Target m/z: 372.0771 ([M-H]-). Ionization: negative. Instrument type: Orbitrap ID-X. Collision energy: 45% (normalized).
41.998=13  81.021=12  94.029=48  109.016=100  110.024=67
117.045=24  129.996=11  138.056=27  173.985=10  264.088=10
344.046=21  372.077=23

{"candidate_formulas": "C16H15N5O4S (-0.3 ppm), C10H18Cl2FN7O3 (+3.1 ppm), C11H19NO13 (-3.4 ppm); 71 CHNOPSFCl formulas within 5 ppm", "formula": "C16H15N5O4S", "smiles": "CCOc1ncccc1S(=O)(=O)NC(=O)c1ccc(-n2cnnc2)cc1"}
